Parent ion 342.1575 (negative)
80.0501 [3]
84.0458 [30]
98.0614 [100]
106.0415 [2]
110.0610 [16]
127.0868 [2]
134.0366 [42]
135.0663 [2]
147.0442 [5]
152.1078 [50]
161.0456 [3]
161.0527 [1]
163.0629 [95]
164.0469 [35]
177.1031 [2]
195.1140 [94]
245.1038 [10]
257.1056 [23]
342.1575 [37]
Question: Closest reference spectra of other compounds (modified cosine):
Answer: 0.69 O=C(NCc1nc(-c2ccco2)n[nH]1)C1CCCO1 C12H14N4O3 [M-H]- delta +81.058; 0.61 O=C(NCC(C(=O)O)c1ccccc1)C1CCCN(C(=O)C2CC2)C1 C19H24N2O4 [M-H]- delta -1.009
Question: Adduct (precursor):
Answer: [M-H]-
Question: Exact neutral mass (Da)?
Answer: 343.1644
Question: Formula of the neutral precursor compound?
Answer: C17H21N5O3
Question: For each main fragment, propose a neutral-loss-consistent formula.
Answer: 257.1056 C13H13N4O2-; 195.1140 C10H15N2O2-; 163.0629 C7H7N4O-; 152.1078 C9H14NO-; 134.0366 C6H4N3O-; 110.0610 C6H8NO-; 98.0614 C5H8NO-; 84.0458 C4H6NO-
Question: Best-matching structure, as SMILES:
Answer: O=C(NCc1nc(-c2ccco2)n[nH]1)C1CCCN(C(=O)C2CC2)C1
Question: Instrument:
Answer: Bruker timsTOF Pro 2
Question: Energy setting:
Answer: 40 eV
Question: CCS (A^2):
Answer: 185.9
